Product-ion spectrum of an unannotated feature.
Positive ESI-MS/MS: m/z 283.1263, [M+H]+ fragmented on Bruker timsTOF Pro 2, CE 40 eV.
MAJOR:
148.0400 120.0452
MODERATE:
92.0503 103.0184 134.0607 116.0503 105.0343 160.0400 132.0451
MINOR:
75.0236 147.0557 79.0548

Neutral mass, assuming [M+H]+: 283.1263 - 1.0073 = 282.1190 Da.
Filtering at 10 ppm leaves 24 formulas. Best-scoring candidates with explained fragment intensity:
C11H17F3N2O3 -0.4 ppm, 91%
C9H14N8O3 +0.5 ppm, 100%
C7H16F2N8S +1.3 ppm, 99%
C14H16F2N2O2 +3.7 ppm, 100%
C13H18N2O5 -9.0 ppm, 97%
Product-ion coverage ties C14H16F2N2O2 with C9H14N8O3; formula assigned as C14H16F2N2O2 (+3.7 ppm, RDBE 7).
Given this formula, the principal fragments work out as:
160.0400 C9H6NO2+, loss of C5H11F2N
148.0400 C8H6NO2+, loss of C6H11F2N
103.0184 C7H3O+, loss of C7H14F2N2O
Name: 3-[3-(2,2-difluoroethyl)-3-methylazetidine-1-carbonyl]benzamide; Formula: C14H16F2N2O2; SMILES: CC1(CC(F)F)CN(C(=O)c2cccc(C(N)=O)c2)C1
